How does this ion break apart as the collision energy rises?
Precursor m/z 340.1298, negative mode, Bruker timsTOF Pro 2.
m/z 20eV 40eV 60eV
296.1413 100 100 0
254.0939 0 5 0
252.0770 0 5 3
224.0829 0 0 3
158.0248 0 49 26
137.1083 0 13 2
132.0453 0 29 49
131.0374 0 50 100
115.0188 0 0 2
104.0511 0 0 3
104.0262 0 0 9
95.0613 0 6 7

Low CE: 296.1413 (C17H18N3O2-) most intense. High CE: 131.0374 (C8H5NO-) most intense.
- Precursor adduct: [M-H]-
- Write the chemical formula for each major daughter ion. 296.1413 C17H18N3O2-, 158.0248 C9H4NO2-, 137.1083 C8H13N2-, 132.0453 C8H6NO-, 131.0374 C8H5NO-
- Formula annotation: C18H19N3O4
- Propose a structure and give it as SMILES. CCCn1nc(C)c(C(=O)Nc2ccc3oc(C(=O)O)cc3c2)c1C
